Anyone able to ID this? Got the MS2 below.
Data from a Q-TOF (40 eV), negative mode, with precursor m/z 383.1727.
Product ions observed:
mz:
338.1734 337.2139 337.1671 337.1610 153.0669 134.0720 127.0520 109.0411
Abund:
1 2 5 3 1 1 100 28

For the [M+HCOO]- case the neutral comes to 383.1727 - 44.9982 = 338.1745 Da.
Elemental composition C19H22N4O2 (+0.7 ppm, RDBE 11), picked from 37 formulas within 10 ppm.
Assign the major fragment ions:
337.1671 C19H21N4O2-, loss of formic acid from the adduct (CH2O2)
127.0520 C5H7N2O2-, loss of C15H16N2O2
109.0411 C5H5N2O-, loss of C15H18N2O3
Parts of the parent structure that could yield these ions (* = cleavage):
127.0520 *NC(=O)C1CCC(=O)N1
Solution: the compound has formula C19H22N4O2 and SMILES O=C1CCC(C(=O)NC2CCCc3c2cnn3Cc2ccccc2)N1.
